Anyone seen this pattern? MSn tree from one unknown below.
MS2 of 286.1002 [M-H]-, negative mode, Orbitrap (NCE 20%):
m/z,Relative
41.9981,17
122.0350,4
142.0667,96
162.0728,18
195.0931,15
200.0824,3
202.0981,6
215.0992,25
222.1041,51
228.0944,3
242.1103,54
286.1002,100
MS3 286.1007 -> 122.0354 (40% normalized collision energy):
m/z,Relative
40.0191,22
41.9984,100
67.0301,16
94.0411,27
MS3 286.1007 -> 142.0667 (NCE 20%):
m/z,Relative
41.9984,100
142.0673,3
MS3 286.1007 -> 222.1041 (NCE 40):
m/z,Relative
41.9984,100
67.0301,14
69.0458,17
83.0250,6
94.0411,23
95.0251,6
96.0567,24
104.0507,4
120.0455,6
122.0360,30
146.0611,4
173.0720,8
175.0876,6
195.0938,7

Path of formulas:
C12H14F2N3O3- -(C7H10F2O2)-> C5H4N3O-
C12H14F2N3O3- -(CHFO2)-> C11H13FN3O-
1. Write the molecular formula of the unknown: C12H15F2N3O3
2. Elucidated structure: O=C(O)Cn1cc(NC(=O)C2CCC(F)(F)CC2)cn1
